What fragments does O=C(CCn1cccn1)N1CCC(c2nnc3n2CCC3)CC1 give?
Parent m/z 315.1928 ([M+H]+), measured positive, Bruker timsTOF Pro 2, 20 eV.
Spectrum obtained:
m/z: 123.056 193.146 247.156 315.193
Rel. Int.: 1.000 0.358 0.984 0.325
CCS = 168.2
